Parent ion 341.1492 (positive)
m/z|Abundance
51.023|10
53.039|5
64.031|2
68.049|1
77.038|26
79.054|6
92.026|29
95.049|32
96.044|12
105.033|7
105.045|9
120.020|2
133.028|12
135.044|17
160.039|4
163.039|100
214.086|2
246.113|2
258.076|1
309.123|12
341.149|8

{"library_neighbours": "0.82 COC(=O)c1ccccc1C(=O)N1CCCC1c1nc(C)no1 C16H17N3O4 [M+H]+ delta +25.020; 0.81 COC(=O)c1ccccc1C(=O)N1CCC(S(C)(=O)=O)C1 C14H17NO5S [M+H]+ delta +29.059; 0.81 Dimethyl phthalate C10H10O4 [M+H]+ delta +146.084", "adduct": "[M+H]+", "formula": "C19H20N2O4", "fragments": "309.123 C18H17N2O3+, 163.039 C9H7O3+, 135.044 C8H7O2+, 133.028 C8H5O2+, 96.044 C5H6NO+, 95.049 C6H7O+, 92.026 C6H4O+, 77.038 C6H5+", "diagnostic_ions": "105.033 = benzoyl, 77.038 = phenyl", "rdbe": "11", "groups": "ester, amide, methoxy, benzene ring, pyridine, piperidine", "smiles": "COC(=O)c1ccccc1C(=O)N1CCC(Oc2cccnc2)CC1", "instrument": "Orbitrap ID-X, MSn scans merged into one pseudo-MS2", "collision_energy": "stepped or merged NCE 20/30/40/60"}
